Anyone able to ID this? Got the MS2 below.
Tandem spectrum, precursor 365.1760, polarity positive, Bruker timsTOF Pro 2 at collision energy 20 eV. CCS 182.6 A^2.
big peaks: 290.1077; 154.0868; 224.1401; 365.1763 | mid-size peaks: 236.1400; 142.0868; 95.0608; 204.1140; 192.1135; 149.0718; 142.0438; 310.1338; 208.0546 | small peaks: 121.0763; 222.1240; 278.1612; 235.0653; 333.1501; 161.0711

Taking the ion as [M+H]+, the neutral mass is 365.1760 - 1.0073 = 364.1687 Da.
71 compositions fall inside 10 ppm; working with C16H24N6O2S (+1.6 ppm; RDBE 8).
Fragment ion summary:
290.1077 C13H16N5OS+, loss of C3H9NO
236.1400 C12H18N3O2+, loss of C4H7N3S
224.1401 C11H18N3O2+, loss of C5H7N3S
154.0868 C8H12NO2+, loss of C8H13N5S
142.0868 C7H12NO2+, loss of C9H13N5S
Portions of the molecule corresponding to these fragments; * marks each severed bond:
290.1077 *C(=O)CC(CNc1nc(CC)ns1)C(*)c1cnn(C)c1
236.1400 *CC1CC(=O)N(CCOC)C1c1cnn(C)c1
224.1401 *C1CC(=O)N(CCOC)C1c1cnn(C)c1
154.0868 *CC1CC(=O)N(CCOC)C1*
Compound: CCc1nsc(NCC2CC(=O)N(CCOC)C2c2cnn(C)c2)n1; Formula: C16H24N6O2S
